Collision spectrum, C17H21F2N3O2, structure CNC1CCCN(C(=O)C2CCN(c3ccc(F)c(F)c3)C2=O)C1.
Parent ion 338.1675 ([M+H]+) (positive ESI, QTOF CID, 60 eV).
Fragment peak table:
84.0819:100[C5H10N+] 113.0206:17[C6H3F2+] 140.0313:55[C7H4F2N+] 148.0566:9 153.0393:12[C8H5F2N+] 168.0620:40[C9H8F2N+] 196.0571:23[C10H8F2NO+] 224.0532:64[C11H8F2NO2+]
Collision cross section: 178.4
